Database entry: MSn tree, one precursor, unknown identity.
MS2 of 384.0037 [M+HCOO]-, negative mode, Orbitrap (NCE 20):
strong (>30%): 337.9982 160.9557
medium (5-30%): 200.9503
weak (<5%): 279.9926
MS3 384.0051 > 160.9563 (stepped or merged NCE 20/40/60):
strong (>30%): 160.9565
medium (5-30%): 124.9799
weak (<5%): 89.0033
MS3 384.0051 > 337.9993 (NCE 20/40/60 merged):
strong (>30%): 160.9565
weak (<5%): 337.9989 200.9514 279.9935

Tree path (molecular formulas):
C16H12Cl2NO6- -(C10H9NO5)-> C6H3Cl2O-
C16H12Cl2NO6- -(CH2O2)-> C15H10Cl2NO4-
- Formula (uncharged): C15H11Cl2NO4
- Compound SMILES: O=C(COc1ccc(Cl)cc1Cl)Nc1ccc2c(c1)OCO2
